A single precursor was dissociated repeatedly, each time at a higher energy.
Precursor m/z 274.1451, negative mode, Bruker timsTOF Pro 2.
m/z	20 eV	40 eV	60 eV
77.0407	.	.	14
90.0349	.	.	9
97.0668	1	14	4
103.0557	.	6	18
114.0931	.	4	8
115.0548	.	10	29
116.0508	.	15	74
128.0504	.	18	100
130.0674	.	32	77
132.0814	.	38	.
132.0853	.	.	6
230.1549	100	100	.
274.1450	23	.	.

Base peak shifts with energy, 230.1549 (C15H20NO-) first, then 128.0504 (C9H6N-) at the top of the ramp.
{"adduct": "[M-H]-", "fragments": "230.1549 C15H20NO-, 132.0814 C9H10N-, 130.0674 C9H8N-, 128.0504 C9H6N-, 116.0508 C8H6N-, 115.0548 C9H7-, 103.0557 C8H7-, 97.0668 C6H9O-", "formula": "C16H21NO3", "smiles": "CC(C)CCC(=O)N1CCCc2c(C(=O)O)cccc21"}
